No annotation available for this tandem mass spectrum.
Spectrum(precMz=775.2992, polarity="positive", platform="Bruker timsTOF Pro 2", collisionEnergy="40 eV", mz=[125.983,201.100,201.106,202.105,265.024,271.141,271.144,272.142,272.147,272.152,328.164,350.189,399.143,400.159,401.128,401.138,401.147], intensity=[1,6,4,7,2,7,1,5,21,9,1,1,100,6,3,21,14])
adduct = [2M+Na]+
formula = C20H25ClN2O3
groups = amide; methoxy; benzene ring; pyridine; aryl chloride
smiles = COc1c(C)cnc(CN(C)C(=O)C(C)(C)Oc2ccc(Cl)cc2)c1C
